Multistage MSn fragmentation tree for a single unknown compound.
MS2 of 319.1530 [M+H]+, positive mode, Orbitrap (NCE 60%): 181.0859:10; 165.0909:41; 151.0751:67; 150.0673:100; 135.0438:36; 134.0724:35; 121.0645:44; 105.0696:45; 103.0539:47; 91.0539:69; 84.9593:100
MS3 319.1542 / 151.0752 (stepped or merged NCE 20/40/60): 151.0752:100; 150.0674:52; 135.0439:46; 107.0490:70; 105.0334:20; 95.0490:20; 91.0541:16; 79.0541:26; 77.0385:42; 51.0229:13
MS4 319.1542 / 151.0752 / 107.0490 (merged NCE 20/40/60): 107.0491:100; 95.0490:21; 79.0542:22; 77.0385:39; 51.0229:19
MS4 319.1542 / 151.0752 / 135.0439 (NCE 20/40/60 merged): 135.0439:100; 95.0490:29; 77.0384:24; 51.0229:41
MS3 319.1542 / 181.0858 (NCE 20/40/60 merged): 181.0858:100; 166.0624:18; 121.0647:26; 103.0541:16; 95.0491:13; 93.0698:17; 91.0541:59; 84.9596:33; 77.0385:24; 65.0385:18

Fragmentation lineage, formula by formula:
C18H23O5+, minus C9H12O3 gives C9H11O2+, minus C2H4O gives C7H7O+
C18H23O5+, minus C9H12O3 gives C9H11O2+, minus CH4 gives C8H7O2+
C18H23O5+, minus C8H10O2 gives C10H13O3+
FORMULA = C18H22O5
CLASS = Phenylpropanoids and polyketides / Stilbenes
NP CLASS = Shikimates and Phenylpropanoids / Stilbenoids / Monomeric stilbenes
NAME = Chrysotoxine
SMILES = COc1ccc(CCc2cc(OC)c(O)c(OC)c2)cc1OC
